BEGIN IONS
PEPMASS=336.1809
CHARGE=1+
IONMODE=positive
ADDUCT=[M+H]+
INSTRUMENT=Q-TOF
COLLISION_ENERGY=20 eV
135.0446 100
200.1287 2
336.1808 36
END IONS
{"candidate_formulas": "C14H21F4N5 (+0.9 ppm), C18H25NO5 (+1.0 ppm), C13H26ClF4N3 (-4.5 ppm), C14H21N7O3 (+9.1 ppm); 29 CHNOPSFCl formulas within 10 ppm", "formula": "C18H25NO5", "precursor_ion": "C18H26NO5+", "smiles": "OC(COCc1ccc2c(c1)OCO2)CN1CCOCC12CCC2"}
